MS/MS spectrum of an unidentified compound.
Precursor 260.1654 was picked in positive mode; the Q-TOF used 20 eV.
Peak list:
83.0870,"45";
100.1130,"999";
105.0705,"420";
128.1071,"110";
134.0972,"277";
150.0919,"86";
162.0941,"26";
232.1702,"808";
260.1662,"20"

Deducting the [M+H-H2O]+ adduct from the precursor gives 260.1654 + 17.0033 = 277.1687 Da.
My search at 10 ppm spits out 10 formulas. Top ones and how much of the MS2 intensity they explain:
C16H23NO3 +3.2 ppm, 100%
C10H24N5O2P +7.0 ppm, 99%
C9H20FN7O2 +8.8 ppm, 100%
Equal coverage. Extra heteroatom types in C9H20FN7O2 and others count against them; C16H23NO3 stands (+3.2 ppm, RDBE 6).
Can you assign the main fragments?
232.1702 C15H22NO+, loss of carbon monoxide (CO)
150.0919 C9H12NO+, loss of C7H10O
134.0972 C9H12N+, loss of C7H10O2
128.1071 C7H14NO+, loss of C9H8O
105.0705 C8H9+, loss of C8H13NO2
100.1130 C6H14N+, loss of C10H8O2
83.0870 C6H11+, loss of C10H11NO2
Identified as CCC(CC)(CNC(=O)Cc1ccc(C)cc1)C(=O)O (molecular formula C16H23NO3).
